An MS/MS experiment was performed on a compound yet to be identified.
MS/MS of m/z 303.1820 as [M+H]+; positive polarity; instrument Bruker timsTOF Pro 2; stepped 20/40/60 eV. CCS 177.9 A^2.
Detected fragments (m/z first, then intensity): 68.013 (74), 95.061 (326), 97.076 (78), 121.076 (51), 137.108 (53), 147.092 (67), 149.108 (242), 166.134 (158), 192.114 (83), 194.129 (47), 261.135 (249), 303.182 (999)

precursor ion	C16H23N4O2+
fragments	261.135 C13H17N4O2+, 149.108 C9H13N2+, 95.061 C5H7N2+
formula	C16H22N4O2
rdbe	8
groups	amide, piperidine, pyrazole
smiles	Cc1cc(C2CCCN(C(=O)c3cc(C(C)C)no3)C2)n[nH]1
